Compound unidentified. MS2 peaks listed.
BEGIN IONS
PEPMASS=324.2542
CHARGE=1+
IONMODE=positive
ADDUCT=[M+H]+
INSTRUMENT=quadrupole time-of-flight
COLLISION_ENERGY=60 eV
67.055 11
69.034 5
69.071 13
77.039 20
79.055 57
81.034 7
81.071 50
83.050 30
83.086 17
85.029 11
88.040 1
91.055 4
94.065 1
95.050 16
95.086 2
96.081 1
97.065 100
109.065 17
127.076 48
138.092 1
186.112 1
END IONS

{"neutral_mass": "323.2460", "precursor_ion": "C19H34NO3+", "formula": "C19H33NO3", "smiles": "CN(C(=O)C1OCC2COCCC21)C1CCC(C(C)(C)C)CC1", "name": "N-(4-tert-butylcyclohexyl)-N-methyl-hexahydro-1H-furo[3,4-c]pyran-1-carboxamide"}
